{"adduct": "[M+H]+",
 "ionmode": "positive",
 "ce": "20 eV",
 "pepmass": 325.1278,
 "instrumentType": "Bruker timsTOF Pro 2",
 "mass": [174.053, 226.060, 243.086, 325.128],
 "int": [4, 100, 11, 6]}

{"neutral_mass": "324.1198", "formula": "C15H15F3N4O", "precursor_ion": "C15H16F3N4O+", "smiles": "O=C(CC1CC1)NC(c1cccc(C(F)(F)F)c1)c1nnc[nH]1"}
